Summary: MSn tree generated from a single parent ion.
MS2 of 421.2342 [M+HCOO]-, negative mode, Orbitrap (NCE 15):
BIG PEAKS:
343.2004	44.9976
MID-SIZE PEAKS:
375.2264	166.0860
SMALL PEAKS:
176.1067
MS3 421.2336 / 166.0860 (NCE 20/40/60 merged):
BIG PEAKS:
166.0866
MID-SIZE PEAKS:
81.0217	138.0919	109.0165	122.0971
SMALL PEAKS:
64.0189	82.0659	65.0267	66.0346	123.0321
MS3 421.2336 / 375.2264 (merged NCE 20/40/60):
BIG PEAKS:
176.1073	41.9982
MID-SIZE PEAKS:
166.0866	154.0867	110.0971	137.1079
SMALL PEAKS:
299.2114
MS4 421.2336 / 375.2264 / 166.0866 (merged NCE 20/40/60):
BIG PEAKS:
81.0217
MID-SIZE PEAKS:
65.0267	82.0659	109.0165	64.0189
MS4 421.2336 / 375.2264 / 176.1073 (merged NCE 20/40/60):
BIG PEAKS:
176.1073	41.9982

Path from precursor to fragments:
C22H33N2O6-, minus CH2O2 gives C21H31N2O4-, minus C12H19NO2 gives C9H12NO2-
C22H33N2O6-, minus CH2O2 gives C21H31N2O4-, minus C10H17NO3 gives C11H14NO-
1. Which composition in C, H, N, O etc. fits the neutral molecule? C21H32N2O4
2. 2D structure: COC(=O)C(CC(C)C)NC(=O)CCNC(=O)c1ccc(C(C)(C)C)cc1
